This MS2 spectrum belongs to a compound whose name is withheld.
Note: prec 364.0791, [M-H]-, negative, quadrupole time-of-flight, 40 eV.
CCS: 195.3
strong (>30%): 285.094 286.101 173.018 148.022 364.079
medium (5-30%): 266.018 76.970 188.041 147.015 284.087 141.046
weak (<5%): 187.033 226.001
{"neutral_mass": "365.0868", "precursor_ion": "C16H18N3O3S2-", "fragments": "286.101 C15H16N3OS-, 285.094 C15H15N3OS-, 284.087 C15H14N3OS-, 266.018 C11H10N2O2S2-, 173.018 C9H5N2S-, 148.022 C8H6NS-, 147.015 C8H5NS-, 76.970 CHO2S-", "formula": "C16H19N3O3S2", "rdbe": "9", "smiles": "CS(=O)(=O)Nc1ccc(-c2csc(CCN3CCCC3=O)n2)cc1"}
